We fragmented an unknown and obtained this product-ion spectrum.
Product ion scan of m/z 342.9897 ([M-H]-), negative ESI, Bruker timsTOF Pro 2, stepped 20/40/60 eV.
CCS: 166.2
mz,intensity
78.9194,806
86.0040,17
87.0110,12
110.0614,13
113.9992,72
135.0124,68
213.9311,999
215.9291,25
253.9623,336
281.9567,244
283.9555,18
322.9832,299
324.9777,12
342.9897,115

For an [M-H]- ion, the uncharged species has mass 342.9897 + 1.0073 = 343.9970 Da.
The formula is C13H11BrF2N2O2 (-0.6 ppm, RDBE 8).
Given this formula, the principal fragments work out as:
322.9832 C13H9BrFN2O2-, loss of hydrogen fluoride (FH)
213.9311 C7H2BrFNO-, loss of C6H8FNO
135.0124 C7H2FNO-, loss of C6H8BrFNO
78.9194 Br-, loss of C13H10F2N2O2; bromide
Here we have N-(5-bromo-2,4-difluorophenyl)-2-(3,5-dimethyl-1,2-oxazol-4-yl)acetamide, C13H11BrF2N2O2, whose SMILES is Cc1noc(C)c1CC(=O)Nc1cc(Br)c(F)cc1F.
